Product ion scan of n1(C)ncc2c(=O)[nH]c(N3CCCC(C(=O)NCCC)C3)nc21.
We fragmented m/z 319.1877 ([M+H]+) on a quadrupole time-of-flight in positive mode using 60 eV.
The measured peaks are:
84.0805(0.10)  122.0348(0.02)  124.0514(0.06)  149.0464(1.00)  178.0728(0.05)  190.0741(0.03)  204.0893(0.02)  232.1212(0.02)
